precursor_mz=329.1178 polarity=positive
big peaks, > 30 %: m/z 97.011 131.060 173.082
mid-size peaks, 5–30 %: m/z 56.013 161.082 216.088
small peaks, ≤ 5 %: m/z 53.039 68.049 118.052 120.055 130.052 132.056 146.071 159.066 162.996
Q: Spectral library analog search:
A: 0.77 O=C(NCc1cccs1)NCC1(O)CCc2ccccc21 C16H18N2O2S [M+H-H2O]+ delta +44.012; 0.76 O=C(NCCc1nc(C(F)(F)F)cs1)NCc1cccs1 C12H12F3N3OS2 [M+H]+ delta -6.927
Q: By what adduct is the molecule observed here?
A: [M+H]+
Q: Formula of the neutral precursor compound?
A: C15H16N6OS
Q: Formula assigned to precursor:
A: C15H17N6OS+
Q: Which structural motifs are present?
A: urea, thiophene, pyrazole
Q: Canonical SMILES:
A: Cn1nc(-c2cnccn2)cc1CNC(=O)NCc1cccs1
Q: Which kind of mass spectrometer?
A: Orbitrap ID-X
Q: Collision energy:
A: 60% (normalized)
